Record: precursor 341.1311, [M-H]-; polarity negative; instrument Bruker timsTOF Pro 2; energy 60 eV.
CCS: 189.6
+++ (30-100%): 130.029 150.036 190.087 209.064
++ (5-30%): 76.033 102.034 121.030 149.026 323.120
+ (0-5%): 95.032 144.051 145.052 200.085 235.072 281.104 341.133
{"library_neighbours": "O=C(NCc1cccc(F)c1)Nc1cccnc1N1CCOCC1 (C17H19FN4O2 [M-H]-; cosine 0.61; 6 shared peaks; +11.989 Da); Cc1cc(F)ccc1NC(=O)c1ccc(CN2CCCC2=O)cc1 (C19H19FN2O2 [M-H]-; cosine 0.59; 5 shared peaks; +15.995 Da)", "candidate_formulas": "C20H23O3P (-0.3 ppm), C19H19FN2O3 (+1.2 ppm), C13H20FN6O2P (+4.2 ppm); 63 CHNOPSFCl formulas within 10 ppm", "formula": "C19H19FN2O3", "smiles": "Cc1c(F)cccc1NC(=O)c1ccc(C(=O)N2CCOCC2)cc1"}
